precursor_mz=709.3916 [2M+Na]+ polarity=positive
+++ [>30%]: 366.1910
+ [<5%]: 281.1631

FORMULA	C18H25N5O2
SMILES	Cc1cccc(CNC(=O)CN2CCCC(O)(Cn3ccnn3)C2)c1
INSTRUMENT	Bruker timsTOF Pro 2
COLLISION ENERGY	stepped 20/40/60 eV
CCS	257.8
